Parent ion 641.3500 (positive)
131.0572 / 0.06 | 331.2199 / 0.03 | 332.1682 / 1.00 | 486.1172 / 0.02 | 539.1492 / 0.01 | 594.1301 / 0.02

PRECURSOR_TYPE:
[2M+Na]+
Identify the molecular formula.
C14H23N5O3
Which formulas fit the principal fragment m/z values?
131.0572 C6H8N2Na+
How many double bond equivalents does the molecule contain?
6
Which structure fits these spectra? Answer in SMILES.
CCn1cc(OC2CN(CCN3CCNC3=O)CC2O)cn1
Known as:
1-{2-[(3R,4R)-3-[(1-ethyl-1H-pyrazol-4-yl)oxy]-4-hydroxypyrrolidin-1-yl]ethyl}imidazolidin-2-one
Instrument:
Bruker timsTOF Pro 2
Energy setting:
20 eV
CCS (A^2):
244.5
